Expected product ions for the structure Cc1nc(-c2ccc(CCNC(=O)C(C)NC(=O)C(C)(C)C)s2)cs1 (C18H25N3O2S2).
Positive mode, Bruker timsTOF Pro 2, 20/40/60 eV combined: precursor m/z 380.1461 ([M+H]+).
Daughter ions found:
Peak | Mass | int
1 | 208.026 | 100
2 | 225.053 | 96
3 | 134.019 | 15
4 | 128.108 | 15
5 | 380.148 | 15
6 | 156.103 | 14
7 | 196.026 | 11
8 | 167.000 | 7
9 | 123.027 | 4
10 | 163.045 | 2
CCS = 184.3
